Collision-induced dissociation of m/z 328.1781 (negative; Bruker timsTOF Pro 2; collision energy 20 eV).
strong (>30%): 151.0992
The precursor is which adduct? [M-H]-
Which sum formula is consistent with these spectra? C17H23N5O2
Assigned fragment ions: 151.0992 C7H11N4-
Rings/DBs: 9
Putative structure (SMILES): c1(CNC(=O)N2CCC(c3nnc[nH]3)CC2)ccccc1OCC
Name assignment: N-[(2-ethoxyphenyl)methyl]-4-(4H-1,2,4-triazol-3-yl)piperidine-1-carboxamide
